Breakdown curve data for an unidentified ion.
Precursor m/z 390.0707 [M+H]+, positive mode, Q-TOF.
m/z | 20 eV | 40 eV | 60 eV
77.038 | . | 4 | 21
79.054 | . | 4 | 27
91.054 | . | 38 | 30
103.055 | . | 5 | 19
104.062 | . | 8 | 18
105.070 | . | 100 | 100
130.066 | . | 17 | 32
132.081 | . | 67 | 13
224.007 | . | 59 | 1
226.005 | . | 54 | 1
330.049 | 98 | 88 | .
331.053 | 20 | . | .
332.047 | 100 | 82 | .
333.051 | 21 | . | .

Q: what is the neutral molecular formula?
C19H20BrNO3
What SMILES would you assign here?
COC(C(=O)N1CCOC(c2ccc(Br)cc2)C1)c1ccccc1
What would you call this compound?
1-[2-(4-bromophenyl)morpholin-4-yl]-2-methoxy-2-phenylethan-1-one
